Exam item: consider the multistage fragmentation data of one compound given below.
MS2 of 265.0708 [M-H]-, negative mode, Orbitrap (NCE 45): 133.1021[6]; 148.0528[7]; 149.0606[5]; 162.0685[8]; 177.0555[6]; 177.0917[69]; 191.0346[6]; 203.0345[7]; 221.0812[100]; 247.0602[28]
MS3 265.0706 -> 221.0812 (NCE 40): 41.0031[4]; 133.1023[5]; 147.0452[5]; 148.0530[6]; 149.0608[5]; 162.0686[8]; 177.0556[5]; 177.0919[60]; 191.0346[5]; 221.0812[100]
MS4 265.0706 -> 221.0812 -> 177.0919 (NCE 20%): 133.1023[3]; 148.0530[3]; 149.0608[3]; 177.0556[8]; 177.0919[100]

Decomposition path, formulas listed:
C13H13O6- -(CO2)-> C12H13O4- -(CO2)-> C11H13O2-
Q: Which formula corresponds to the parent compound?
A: C13H14O6
Q: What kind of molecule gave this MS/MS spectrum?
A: Benzenoids > Benzene and substituted derivatives > Benzoic acids and derivatives
Q: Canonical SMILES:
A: Cc1c(O)c(C(=O)O)c(O)c2c1C(C)C(C)OC2=O
Q: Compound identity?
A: Dihydrocitrinone
Q: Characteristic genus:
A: Penicillium
